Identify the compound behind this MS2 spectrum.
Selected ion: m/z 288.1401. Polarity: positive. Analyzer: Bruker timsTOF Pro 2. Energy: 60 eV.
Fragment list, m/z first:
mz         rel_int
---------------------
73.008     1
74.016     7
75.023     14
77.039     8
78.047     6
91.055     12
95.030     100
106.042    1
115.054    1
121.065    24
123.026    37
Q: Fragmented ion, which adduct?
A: [M+H]+
Q: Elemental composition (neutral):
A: C17H18FNO2
Q: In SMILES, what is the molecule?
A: COc1ccc(CCCNC(=O)c2ccc(F)cc2)cc1
Q: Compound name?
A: 4-fluoro-N-[3-(4-methoxyphenyl)propyl]benzamide
